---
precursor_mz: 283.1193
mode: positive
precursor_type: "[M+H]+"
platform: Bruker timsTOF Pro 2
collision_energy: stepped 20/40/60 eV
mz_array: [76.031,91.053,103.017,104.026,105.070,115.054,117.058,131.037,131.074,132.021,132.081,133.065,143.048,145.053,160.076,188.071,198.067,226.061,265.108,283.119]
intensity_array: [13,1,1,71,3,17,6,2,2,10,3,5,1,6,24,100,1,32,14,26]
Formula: C15H14N4O2
Fragments: 265.108 C15H13N4O+; 226.061 C12H8N3O2+; 188.071 C11H10NO2+; 160.076 C10H10NO+; 132.081 C9H10N+; 117.058 C8H7N+; 104.026 C5H2N3+; 76.031 C6H4+
Neutral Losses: H2O (water) to 265.108
Groups: amide; benzene ring
Smiles: O=C(Nc1cnccn1)c1ccc(C(=O)NC2CC2)cc1
